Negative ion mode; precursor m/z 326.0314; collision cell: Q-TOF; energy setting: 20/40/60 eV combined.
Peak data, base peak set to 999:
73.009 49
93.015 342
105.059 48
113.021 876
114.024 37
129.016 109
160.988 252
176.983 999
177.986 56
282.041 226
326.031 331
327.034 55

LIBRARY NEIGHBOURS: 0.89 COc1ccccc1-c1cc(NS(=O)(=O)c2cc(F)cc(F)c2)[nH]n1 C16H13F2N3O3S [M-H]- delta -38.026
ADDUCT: [M-H]-
FORMULA: C14H11F2NO4S
FRAGMENTS: 282.041 C13H10F2NO2S-; 176.983 C6H3F2O2S-; 113.021 C6H3F2-; 93.015 C6H2F-
SMILES: CN(c1ccc(C(=O)O)cc1)S(=O)(=O)c1cc(F)cc(F)c1
